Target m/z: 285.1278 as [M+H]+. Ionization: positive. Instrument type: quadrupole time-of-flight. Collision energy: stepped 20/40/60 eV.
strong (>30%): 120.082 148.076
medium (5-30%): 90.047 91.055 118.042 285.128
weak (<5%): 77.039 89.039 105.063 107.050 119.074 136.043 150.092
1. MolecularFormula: C13H20N2O3S
2. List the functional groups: amide; tertiary amine; benzene ring
3. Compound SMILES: CNC(=O)c1ccc(CN(C)CCS(C)(=O)=O)cc1
